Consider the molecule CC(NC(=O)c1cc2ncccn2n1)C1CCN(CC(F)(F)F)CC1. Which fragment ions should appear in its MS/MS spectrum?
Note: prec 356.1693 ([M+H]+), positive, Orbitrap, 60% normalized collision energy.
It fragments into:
{"peakList": {"55.054": 44, "67.054": 6, "92.031": 11, "110.021": 23, "112.037": 56, "118.052": 14, "126.052": 49, "138.052": 64, "146.035": 7, "164.045": 100, "194.115": 34}}
